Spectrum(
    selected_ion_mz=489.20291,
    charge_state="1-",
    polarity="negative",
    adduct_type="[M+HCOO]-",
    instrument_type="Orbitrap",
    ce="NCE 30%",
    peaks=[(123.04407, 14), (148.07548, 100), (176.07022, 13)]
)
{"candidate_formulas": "C27H28N2O4 (-0.5 ppm), C15H31F2N6O5P (-3.3 ppm), C27H31ClF2O (+3.5 ppm), C15H31F3N8S2 (-4.1 ppm); 82 CHNOPSFCl formulas within 5 ppm", "formula": "C27H28N2O4", "smiles": "COc1ccc(C(c2c[nH]c3ccccc23)N(CC)C(=O)COc2ccccc2OC)cc1"}
